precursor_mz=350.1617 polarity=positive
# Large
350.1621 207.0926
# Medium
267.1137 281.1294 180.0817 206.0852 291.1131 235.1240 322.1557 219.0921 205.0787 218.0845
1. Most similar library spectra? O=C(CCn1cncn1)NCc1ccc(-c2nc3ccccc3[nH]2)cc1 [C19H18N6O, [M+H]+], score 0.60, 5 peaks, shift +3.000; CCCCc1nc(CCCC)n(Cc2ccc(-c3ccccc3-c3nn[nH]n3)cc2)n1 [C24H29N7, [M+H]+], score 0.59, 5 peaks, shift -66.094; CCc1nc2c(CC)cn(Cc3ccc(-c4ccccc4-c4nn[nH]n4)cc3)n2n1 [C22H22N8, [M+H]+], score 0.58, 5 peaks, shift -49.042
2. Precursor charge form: [M+H]+
3. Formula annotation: C19H19N5O2
4. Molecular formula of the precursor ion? C19H20N5O2+
5. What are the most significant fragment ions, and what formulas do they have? 267.1137 C16H15N2O2+; 207.0926 C14H11N2+; 180.0817 C13H10N+
6. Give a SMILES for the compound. CCN1CC(=Cc2cnnn2C)c2nc3ccccc3c(C(=O)O)c2C1
7. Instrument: Bruker timsTOF Pro 2
8. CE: stepped 20/40/60 eV
9. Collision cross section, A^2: 189.9
